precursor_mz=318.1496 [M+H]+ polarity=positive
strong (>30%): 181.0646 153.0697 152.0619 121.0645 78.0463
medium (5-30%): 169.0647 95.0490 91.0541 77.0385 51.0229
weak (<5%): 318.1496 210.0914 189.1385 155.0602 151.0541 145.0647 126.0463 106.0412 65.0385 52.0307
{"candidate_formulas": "C15H25Cl2N3 (-0.7 ppm), C9H22F2N5O3P (-1.6 ppm), C21H19NO2 (+2.3 ppm), C13H20F5NO2 (+2.8 ppm); 20 CHNOPSFCl formulas within 5 ppm", "formula": "C21H19NO2", "diagnostic_ions": "121.0645 = methoxybenzyl, 91.0541 = benzyl/tropylium, 77.0385 = phenyl", "smiles": "COc1ccc(CNC(=O)c2ccccc2-c2ccccc2)cc1", "instrument": "Orbitrap ID-X, MSn scans merged into one pseudo-MS2", "collision_energy": "merged NCE 15/20/40/60"}
